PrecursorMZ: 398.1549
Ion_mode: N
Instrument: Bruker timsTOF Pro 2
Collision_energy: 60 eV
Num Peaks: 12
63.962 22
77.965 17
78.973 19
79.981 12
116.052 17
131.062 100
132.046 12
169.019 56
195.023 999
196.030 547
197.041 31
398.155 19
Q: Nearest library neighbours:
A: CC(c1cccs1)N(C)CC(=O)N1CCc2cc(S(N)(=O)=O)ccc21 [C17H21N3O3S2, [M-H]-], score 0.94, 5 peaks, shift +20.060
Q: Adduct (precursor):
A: [M-H]-
Q: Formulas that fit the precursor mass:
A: C13H27ClFN7O2S (+0.6 ppm), C21H25N3O3S (+1.3 ppm), C26H22FNO2 (-3.2 ppm), C21H25F4NS (-5.5 ppm), C12H26ClF4N5O3 (-9.7 ppm); 106 CHNOPSFCl formulas within 10 ppm
Q: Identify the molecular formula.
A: C21H25N3O3S
Q: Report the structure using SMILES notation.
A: NS(=O)(=O)c1ccc2c(c1)CCN2C(=O)CN1CCCCCc2ccccc21
Q: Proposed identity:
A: 1-[2-(1,2,3,4,5,6-hexahydro-1-benzazocin-1-yl)acetyl]-2,3-dihydro-1H-indole-5-sulfonamide
